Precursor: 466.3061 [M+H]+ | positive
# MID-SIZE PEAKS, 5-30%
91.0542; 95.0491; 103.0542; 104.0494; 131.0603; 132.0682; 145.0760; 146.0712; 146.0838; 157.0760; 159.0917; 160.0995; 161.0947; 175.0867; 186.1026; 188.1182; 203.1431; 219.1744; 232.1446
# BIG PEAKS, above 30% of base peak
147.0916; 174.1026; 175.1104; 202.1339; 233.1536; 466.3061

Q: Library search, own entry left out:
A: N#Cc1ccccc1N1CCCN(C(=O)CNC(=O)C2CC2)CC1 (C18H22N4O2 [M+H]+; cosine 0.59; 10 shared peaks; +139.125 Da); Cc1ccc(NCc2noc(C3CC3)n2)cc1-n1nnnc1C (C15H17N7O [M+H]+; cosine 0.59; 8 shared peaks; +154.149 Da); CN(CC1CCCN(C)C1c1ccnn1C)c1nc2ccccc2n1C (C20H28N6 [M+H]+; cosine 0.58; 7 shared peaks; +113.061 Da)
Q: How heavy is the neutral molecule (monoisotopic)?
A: 465.2991
Q: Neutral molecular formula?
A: C28H39N3O3
Q: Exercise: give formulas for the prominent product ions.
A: 202.1339 C12H16N3+; 174.1026 C10H12N3+; 147.0916 C9H11N2+
Q: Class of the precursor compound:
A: Organooxygen compounds / Carbonyl compounds
Q: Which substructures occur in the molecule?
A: ketone; phenol; alcohol; benzene ring; imidazole
Q: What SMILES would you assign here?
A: Cc1cc2nc(NCCCO)n(CC(=O)c3cc(C(C)(C)C)c(O)c(C(C)(C)C)c3)c2cc1C
Q: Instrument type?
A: Orbitrap ID-X, MSn scans merged into one pseudo-MS2
Q: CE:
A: merged NCE 20/40/60/75
